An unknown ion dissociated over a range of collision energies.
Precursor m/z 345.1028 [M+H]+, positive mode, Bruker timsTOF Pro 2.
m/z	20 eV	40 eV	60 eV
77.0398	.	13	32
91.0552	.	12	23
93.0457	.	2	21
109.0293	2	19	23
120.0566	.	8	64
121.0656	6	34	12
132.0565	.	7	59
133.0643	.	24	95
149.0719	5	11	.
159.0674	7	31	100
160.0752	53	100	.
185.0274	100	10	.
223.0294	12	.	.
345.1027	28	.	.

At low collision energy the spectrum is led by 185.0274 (C8H9O3S+); at high energy, 159.0674 (C8H7N4+) takes over.
1. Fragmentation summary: 185.0274 C8H9O3S+, 159.0674 C8H7N4+, 121.0656 C8H9O+, 93.0457 C5H5N2+, 91.0552 C7H7+, 77.0398 C6H5+
2. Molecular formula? C16H16N4O3S
3. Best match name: 4-ethoxy-N-[2-(1H-pyrazol-1-yl)pyridin-3-yl]benzene-1-sulfonamide
4. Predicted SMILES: O=S(=O)(Nc1cccnc1-n1cccn1)c1ccc(OCC)cc1
